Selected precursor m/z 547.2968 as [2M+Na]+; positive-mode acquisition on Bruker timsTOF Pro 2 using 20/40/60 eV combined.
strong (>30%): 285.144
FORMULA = C12H18N6O
FRAGMENTS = 285.144 C12H18N6NaO+
